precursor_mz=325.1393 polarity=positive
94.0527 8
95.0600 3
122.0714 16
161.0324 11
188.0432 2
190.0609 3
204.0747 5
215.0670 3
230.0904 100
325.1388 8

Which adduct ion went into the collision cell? [M+H]+. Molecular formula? C14H15F3N6. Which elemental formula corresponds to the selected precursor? C14H16F3N6+. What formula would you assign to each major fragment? 230.0904 C10H11F3N3+, 204.0747 C8H9F3N3+, 161.0324 C6H4F3N2+, 122.0714 C6H8N3+. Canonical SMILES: Cc1cc(C(F)(F)F)nc(N2CCN(c3ccnnc3)CC2)n1. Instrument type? Bruker timsTOF Pro 2. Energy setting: 40 eV. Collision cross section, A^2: 177.9.
